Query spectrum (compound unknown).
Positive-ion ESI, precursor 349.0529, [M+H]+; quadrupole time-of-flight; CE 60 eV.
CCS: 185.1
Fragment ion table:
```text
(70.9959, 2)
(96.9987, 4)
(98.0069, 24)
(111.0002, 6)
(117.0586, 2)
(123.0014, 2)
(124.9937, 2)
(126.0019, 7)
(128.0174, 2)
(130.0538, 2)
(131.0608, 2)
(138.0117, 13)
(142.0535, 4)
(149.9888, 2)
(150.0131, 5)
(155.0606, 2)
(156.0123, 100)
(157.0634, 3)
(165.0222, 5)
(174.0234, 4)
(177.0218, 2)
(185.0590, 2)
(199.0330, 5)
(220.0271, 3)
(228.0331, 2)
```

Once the [M+H]+ adduct is accounted for, M = 349.0529 - 1.0073 = 348.0456 Da.
Of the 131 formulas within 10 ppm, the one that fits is C15H13ClN4O2S (+2.4 ppm, RDBE 11).
Interpreting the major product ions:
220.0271 C10H7ClN3O+, loss of C5H7NOS
165.0222 C6H5N4S+, loss of C9H9ClO2
156.0123 C6H6NO2S+, loss of C9H8ClN3
126.0019 C5H4NOS+, loss of C10H10ClN3O
111.0002 C6H4Cl+, loss of C9H10N4O2S
98.0069 C4H4NS+, loss of C11H10ClN3O2
96.9987 C4H3NS+, loss of C11H11ClN3O2
Fragment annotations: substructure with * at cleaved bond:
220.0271 *C(=O)Nc1cnn(-c2ccccc2Cl)c1
156.0123 *C(=O)c1csc(COC)n1
126.0019 *c1csc(COC)n1
111.0002 *c1ccccc1Cl
Assigned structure COCc1nc(C(=O)Nc2cnn(-c3ccccc3Cl)c2)cs1; molecular formula C15H13ClN4O2S.
